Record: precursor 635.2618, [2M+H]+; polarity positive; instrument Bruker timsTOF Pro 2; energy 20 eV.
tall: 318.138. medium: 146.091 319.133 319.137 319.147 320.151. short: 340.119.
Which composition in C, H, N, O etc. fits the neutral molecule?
C15H16FN5O2
Which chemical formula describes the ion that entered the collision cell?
C30H33F2N10O4+
Total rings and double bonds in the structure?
10
